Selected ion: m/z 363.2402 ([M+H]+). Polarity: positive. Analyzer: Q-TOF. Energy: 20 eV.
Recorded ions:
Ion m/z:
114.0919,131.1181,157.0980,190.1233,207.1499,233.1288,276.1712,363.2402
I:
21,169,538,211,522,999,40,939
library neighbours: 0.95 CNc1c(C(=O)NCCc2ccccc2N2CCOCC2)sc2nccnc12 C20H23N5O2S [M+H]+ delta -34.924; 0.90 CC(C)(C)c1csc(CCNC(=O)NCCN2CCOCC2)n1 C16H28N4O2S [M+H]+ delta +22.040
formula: C19H30N4O3
fragments: 233.1288 C13H17N2O2+, 207.1499 C12H19N2O+, 190.1233 C12H16NO+, 157.0980 C7H13N2O2+, 131.1181 C6H15N2O+
groups: methoxy, tertiary amine, aniline nitrogen, urea, benzene ring, piperidine, morpholine
smiles: COc1cccc(N2CCCC(NC(=O)NCCN3CCOCC3)C2)c1
name: 3-[1-(3-methoxyphenyl)piperidin-3-yl]-1-[2-(morpholin-4-yl)ethyl]urea
